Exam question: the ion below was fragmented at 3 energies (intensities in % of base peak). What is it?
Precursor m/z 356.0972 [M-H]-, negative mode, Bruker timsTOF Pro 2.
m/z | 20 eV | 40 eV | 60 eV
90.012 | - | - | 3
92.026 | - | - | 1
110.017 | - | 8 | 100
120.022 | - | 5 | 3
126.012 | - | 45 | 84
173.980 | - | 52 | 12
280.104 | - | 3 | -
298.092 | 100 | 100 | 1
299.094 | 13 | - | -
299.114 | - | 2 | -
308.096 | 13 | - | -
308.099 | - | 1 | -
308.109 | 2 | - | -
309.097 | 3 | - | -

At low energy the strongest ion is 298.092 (C14H17FNO3S-), but at high energy 110.017 (C6H3FO-) outgrows it.
fragments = 308.096 C15H18NO4S-; 298.092 C14H17FNO3S-; 110.017 C6H3FO-
formula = C16H20FNO5S
smiles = c1(S(=O)(=O)N2CCCC(C3CC3)C2)ccc(OCC(=O)O)c(F)c1
name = 2-{4-[(3-cyclopropylpiperidin-1-yl)sulfonyl]-2-fluorophenoxy}acetic acid
